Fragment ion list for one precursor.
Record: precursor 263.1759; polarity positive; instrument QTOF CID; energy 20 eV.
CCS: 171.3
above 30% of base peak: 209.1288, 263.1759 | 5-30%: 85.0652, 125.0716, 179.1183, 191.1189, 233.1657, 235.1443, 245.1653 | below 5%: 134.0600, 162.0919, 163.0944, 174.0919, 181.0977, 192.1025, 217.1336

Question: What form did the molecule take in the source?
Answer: [M+H]+
Question: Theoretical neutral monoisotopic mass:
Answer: 262.1681
Question: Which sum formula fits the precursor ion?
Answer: C15H23N2O2+
Question: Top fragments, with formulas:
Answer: 245.1653 C15H21N2O+, 235.1443 C13H19N2O2+, 233.1657 C14H21N2O+, 209.1288 C11H17N2O2+, 191.1189 C11H15N2O+, 179.1183 C10H15N2O+, 125.0716 C6H9N2O+, 85.0652 C5H9O+
Question: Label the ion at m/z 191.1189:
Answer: C11H15N2O+
Question: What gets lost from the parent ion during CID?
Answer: H2O (water) to 245.1653, C2H4 (ethylene) to 235.1443, CH2O (formaldehyde) to 233.1657
Question: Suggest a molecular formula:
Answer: C15H22N2O2
Question: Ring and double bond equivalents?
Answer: 6
Question: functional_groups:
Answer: secondary amine; pyridine
Question: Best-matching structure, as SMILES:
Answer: CC1OCCC1NCc1ccnc(OC2CCC2)c1
